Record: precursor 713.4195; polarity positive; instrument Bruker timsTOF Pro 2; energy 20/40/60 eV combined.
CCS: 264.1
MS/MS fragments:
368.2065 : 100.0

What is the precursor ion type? [2M+Na]+. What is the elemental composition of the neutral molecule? C18H27N5O2. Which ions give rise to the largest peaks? 368.2065 C18H27N5NaO2+.
